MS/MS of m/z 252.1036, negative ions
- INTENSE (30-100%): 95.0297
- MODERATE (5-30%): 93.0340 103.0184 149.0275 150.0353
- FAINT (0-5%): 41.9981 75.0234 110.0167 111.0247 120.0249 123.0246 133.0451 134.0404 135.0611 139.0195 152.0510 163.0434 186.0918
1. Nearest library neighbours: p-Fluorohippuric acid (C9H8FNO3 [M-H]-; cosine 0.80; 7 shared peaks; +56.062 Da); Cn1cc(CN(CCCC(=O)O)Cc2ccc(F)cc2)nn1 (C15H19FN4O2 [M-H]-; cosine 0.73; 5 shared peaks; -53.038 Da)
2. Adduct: [M-H]-
3. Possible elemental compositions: C11H18F3NS (-1.3 ppm), C13H16FNO3 (-2.2 ppm), C6H13F2N7O2 (+3.9 ppm), C6H16FN7OS (-4.9 ppm), C8H19N3O4S (+4.9 ppm); 10 CHNOPSFCl formulas within 5 ppm
4. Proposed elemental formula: C13H16FNO3
5. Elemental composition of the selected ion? C13H15FNO3-
6. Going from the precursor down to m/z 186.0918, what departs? CH3FO2
7. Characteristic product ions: 41.9981 = cyanate
8. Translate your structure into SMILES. CCC(C)N(CC(=O)O)C(=O)c1ccc(F)cc1
9. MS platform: Orbitrap ID-X
10. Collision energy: 60% (normalized)
